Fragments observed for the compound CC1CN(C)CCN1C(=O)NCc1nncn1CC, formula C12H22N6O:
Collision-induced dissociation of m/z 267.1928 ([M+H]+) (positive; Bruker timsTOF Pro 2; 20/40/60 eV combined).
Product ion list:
mz,intensity,formula
115.123,100,C6H15N2+
153.078,67,C6H9N4O+
110.072,47,C5H8N3+
82.040,13,C3H4N3+
72.081,6,C4H10N+
98.096,4,C6H12N+
113.107,3,C6H13N2+
CCS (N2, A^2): 155.8
